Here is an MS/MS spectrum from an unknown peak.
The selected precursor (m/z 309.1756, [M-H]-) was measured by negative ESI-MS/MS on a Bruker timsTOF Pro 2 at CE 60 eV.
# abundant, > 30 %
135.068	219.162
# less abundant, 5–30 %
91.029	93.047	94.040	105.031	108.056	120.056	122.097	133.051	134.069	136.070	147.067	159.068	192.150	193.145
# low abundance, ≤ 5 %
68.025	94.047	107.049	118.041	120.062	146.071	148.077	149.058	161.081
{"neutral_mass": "310.1827", "precursor_ion": "C15H25N4OS-", "fragments": "192.150 C11H18N3-, 147.067 C7H7N4-, 135.068 C6H7N4-, 133.051 C6H5N4-, 120.056 C6H6N3-, 108.056 C5H6N3-, 105.031 C5H3N3-, 94.040 C4H4N3-", "formula": "C15H26N4OS", "smiles": "C1CN(c2cc(NC(CO)CC(C)(C)C)ncn2)CCS1"}
